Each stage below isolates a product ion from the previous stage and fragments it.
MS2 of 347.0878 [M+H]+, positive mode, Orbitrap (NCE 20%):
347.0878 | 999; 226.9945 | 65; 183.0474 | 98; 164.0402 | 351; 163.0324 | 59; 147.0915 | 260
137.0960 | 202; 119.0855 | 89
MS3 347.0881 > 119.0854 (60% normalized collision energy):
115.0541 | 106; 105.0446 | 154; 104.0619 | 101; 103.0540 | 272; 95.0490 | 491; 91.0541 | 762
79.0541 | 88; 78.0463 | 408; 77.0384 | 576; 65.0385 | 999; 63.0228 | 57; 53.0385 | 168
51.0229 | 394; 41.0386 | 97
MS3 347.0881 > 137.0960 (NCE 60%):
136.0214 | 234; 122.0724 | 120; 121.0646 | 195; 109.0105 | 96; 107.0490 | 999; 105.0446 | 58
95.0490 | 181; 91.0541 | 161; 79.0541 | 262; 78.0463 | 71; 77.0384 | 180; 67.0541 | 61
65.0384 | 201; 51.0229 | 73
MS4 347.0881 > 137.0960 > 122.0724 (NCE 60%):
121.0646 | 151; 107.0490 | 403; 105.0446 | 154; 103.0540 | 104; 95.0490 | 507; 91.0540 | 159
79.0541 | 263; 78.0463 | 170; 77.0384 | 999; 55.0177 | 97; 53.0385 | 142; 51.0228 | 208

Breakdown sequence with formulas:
C17H19N2O2S2+ -(C8H8N2O2S2)-> C9H11+
1. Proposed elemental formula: C17H18N2O2S2
2. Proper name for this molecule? 2,4,6-trimethyl-N-(4-methyl-1,3-benzothiazol-2-yl)benzenesulfonamide
3. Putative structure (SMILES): c1(C)cc(C)cc(C)c1S(=O)(=O)Nc1nc2c(C)cccc2s1
